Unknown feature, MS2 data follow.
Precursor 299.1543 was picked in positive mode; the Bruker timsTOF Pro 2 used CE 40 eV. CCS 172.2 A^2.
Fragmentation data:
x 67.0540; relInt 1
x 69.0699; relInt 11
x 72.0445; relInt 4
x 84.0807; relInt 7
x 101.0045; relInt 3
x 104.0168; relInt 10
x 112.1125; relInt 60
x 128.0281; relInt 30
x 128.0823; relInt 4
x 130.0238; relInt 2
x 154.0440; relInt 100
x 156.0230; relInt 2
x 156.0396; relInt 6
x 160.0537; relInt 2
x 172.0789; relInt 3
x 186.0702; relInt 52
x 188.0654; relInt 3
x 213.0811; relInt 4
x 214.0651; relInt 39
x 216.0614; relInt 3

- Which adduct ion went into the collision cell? [M+H]+
- Write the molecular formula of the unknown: C13H22N4O2S
- What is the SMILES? COCCn1cnnc1SC(C)C(=O)NC1CCCC1
